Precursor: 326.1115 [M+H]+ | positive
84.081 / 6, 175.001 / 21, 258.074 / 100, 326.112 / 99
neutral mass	325.1038
formula	C15H14F3N3O2
precursor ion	C15H15F3N3O2+
fragments	258.074 C12H11F3NO2+, 175.001 C7H2F3O2+, 84.081 C5H10N+
smiles	O=C(c1cc(F)c(F)c(O)c1F)N1CCCC(n2cccn2)C1
instrument	Bruker timsTOF Pro 2
collision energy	20 eV
ccs	166.6
